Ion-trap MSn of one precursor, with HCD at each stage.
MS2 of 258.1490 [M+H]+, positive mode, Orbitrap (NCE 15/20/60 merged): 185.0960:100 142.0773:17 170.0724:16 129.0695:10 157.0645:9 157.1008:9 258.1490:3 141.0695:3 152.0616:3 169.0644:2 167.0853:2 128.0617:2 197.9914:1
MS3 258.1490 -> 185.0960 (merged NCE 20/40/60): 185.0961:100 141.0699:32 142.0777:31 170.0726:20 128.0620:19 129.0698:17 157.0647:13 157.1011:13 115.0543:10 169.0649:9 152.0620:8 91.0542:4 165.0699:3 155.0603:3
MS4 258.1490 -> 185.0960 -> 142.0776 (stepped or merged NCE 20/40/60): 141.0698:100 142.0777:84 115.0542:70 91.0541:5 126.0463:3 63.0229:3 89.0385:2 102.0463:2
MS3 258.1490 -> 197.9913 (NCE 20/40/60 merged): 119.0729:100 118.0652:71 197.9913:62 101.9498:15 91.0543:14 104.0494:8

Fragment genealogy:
C16H20NO2+ -(C3H7NO)-> C13H13O+ -(C2H3O)-> C11H10+
1. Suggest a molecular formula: C16H19NO2
2. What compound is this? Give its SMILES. CCC(=O)NCC=C1CCc2ccc3c(c21)CCO3
